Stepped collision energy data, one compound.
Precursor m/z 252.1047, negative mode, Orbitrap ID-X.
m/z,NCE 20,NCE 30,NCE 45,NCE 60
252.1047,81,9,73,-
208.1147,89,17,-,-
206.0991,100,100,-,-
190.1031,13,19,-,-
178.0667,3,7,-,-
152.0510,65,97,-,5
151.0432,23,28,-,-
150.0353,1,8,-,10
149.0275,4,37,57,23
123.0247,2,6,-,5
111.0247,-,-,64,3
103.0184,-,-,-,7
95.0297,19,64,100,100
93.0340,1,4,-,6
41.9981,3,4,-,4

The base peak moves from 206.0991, C12H13FNO-, at the lowest energy to 95.0297, C6H4F-, at the highest.
1. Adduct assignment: [M-H]-
2. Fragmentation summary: 208.1147 C12H15FNO-, 206.0991 C12H13FNO-, 190.1031 C12H13FN-, 95.0297 C6H4F-
3. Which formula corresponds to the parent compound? C13H16FNO3
4. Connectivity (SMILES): C(=O)(c1ccc(F)cc1)N(CC(=O)O)C(C)CC
